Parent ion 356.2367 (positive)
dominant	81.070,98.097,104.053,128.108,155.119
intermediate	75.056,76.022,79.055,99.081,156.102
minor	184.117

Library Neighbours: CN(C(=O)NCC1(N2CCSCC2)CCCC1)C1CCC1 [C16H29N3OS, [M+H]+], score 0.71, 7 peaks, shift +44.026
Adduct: [M+H]+
Neutral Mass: 355.2293
Formula: C18H33N3O2S
Smiles: CC(C)CCC(=O)NCC(=O)NCC1(N2CCSCC2)CCCC1
Instrument: Bruker timsTOF Pro 2
Collision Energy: 40 eV
Ccs: 184.1
